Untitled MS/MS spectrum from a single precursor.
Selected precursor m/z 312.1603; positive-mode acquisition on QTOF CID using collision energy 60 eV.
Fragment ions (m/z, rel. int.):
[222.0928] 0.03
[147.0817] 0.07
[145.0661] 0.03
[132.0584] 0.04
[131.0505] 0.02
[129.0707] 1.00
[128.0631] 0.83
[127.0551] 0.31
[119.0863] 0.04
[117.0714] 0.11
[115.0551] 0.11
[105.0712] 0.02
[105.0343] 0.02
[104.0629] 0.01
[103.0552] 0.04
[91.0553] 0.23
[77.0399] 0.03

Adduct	[M+H]+
Formula	C19H21NO3
Smiles	CC(C)c1ccccc1C(=O)Nc1cccc(C(C)C(=O)O)c1
